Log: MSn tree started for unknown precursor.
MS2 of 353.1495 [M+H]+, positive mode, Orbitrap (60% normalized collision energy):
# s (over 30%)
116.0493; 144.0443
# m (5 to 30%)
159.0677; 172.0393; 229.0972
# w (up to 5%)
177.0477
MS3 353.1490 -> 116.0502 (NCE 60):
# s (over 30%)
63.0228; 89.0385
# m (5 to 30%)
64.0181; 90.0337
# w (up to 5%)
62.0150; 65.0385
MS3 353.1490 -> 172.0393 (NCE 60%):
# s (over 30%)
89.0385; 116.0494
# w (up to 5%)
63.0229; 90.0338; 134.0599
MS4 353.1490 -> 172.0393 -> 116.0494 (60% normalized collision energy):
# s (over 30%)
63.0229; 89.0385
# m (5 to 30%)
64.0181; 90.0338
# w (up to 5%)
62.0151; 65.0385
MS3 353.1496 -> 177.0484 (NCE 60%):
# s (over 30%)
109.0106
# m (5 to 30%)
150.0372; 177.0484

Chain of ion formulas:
C20H21N2O4+ -(C12H15NO4)-> C8H6N+
C20H21N2O4+ -(C10H15NO2)-> C10H6NO2+ -(C2O2)-> C8H6N+
- Composition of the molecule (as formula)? C20H20N2O4
- Compound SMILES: COc1ccccc1OCCN(C)C(=O)c1cc(=O)[nH]c2ccccc12
